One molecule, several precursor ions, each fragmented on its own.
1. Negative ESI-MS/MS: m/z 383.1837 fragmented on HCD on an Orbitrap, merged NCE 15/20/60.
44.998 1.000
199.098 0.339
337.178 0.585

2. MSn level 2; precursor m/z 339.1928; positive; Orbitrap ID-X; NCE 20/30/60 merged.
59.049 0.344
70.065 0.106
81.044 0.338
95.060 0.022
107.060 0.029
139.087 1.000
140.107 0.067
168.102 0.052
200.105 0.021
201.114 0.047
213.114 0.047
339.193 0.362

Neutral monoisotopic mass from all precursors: 338.1855 from 383.1837 as [M+HCOO]-, 338.1855 from 339.1928 as [M+H]+.
Formula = C18H22N6O
Fragments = from the [M+HCOO]- precursor, 337.178 C18H21N6O-, 199.098 C11H11N4-
Smiles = COCCn1cc(CNc2nc(-c3cccnc3)nc(C)c2C)cn1
